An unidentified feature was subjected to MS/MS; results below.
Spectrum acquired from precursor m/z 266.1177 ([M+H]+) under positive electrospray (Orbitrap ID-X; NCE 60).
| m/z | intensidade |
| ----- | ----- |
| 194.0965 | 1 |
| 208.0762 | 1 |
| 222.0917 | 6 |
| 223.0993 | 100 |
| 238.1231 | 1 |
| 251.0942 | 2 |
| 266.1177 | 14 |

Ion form [M+H]+; neutral M computed as 266.1177 - 1.0073 = 265.1104.
11 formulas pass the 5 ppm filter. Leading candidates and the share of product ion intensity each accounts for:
C8H17FN5O2P +0.1 ppm, 100%
C9H17ClFN5O -0.5 ppm, 99%
C17H15NO2 +0.5 ppm, 100%
C7H13F2N7O2 +2.1 ppm, 92%
C12H16ClN5 +3.8 ppm, 96%
Parsimony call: C17H15NO2 (+0.5 ppm, RDBE 11) beats C8H17FN5O2P, which covers the fragments equally but needs more heteroatom kinds.
Explaining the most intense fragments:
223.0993 C15H13NO+, loss of C2H3O
222.0917 C15H12NO+, loss of C2H4O
What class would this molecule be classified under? Organoheterocyclic compounds > Quinolines and derivatives > Phenylquinolines
ID: COc1ccc2c(-c3ccc(O)c(C)c3)ccnc2c1  FORMULA: C17H15NO2
